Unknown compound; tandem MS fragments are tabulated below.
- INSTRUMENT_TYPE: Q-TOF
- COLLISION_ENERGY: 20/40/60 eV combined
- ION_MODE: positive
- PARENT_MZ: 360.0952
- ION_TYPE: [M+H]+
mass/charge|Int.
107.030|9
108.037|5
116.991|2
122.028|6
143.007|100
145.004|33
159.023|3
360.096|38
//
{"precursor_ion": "C15H20ClFN3O2S+", "formula": "C15H19ClFN3O2S", "groups": "sulfonamide, benzene ring, pyrazole, aryl fluoride, aryl chloride", "smiles": "c1(C)nn(Cc2cc(F)ccc2Cl)c(C)c1S(=O)(=O)N(C)CC"}
